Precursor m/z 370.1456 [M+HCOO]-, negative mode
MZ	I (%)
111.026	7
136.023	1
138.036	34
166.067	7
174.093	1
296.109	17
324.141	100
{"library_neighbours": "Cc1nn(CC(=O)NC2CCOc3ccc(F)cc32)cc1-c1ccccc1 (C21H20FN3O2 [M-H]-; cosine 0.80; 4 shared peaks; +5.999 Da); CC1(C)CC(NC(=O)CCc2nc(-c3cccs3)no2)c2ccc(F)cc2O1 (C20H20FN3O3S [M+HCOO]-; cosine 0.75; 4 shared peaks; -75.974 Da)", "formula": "C20H20FNO2", "precursor_ion": "C21H21FNO4-", "fragments": "324.141 C20H19FNO2-, 138.036 C7H5FNO-, 111.026 C6H4FO-", "smiles": "O=C(CC1CC1c1ccccc1)NC1CCOc2c(F)cccc21", "instrument": "Bruker timsTOF Pro 2", "collision_energy": "stepped 20/40/60 eV", "ccs": "185.4"}
